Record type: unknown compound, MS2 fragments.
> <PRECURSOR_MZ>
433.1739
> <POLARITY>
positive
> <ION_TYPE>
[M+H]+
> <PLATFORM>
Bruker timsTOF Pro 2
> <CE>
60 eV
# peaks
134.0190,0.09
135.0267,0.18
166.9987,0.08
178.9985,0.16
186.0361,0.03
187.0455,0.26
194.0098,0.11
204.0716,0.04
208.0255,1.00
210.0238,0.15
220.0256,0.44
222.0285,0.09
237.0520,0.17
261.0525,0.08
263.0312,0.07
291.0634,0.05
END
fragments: 237.0520 C11H13N2S2+, 220.0256 C11H10NS2+, 208.0255 C10H10NS2+
formula: C21H28N4O2S2
groups: amide; urea; thiophene; thiazole
smiles: Cc1nc(-c2cc3c(s2)CCN(C(=O)CCNC(=O)NC2CCCCC2)C3)cs1
